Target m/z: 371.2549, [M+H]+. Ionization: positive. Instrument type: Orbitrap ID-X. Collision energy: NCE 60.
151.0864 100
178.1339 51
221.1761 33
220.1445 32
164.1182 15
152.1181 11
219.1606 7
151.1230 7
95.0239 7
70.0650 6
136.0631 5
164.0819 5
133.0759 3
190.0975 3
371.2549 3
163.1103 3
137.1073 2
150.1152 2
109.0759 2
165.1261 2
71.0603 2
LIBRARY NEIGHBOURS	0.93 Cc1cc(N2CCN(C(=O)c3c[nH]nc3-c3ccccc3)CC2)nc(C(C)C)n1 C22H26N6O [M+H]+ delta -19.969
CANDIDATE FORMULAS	C16H35FN2O6 (-0.8 ppm), C20H30N6O (-1.3 ppm), C22H33F3O (-2.0 ppm), C12H32ClFN10 (-2.1 ppm), C19H34N2O5 (+2.3 ppm); 13 CHNOPSFCl formulas within 5 ppm
FORMULA	C20H30N6O
FRAGMENTS	221.1761 C12H21N4+, 220.1445 C12H18N3O+, 219.1606 C12H19N4+, 178.1339 C10H16N3+, 164.1182 C9H14N3+, 152.1181 C8H14N3+, 151.0864 C8H11N2O+, 95.0239 C4H3N2O+
SMILES	Cc1cc(N2CCN(C(=O)c3cn[nH]c3C(C)(C)C)CC2)nc(C(C)C)n1
